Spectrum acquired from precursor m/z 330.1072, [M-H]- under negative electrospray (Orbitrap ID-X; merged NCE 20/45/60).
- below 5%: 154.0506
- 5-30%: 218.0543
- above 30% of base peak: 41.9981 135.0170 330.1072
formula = C14H16F3N3O3
fragments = 218.0543 C8H7F3N3O-, 135.0170 C4H2F3N2-, 41.9981 CNO-
diagnostic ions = 41.9981 = cyanate
smiles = O=C(NCC1(C(=O)O)CCC1)c1cc(C(F)(F)F)nn1C1CC1
